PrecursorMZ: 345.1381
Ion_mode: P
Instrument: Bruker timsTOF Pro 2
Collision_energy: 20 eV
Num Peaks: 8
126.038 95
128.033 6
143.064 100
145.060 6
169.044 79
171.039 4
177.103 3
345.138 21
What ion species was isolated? [M+H]+. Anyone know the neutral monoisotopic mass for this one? 344.1307. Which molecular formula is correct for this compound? C17H20N4O2S. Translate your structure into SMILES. Cc1nc(CNC(=O)NCCOc2ccc(CC#N)cc2)sc1C.
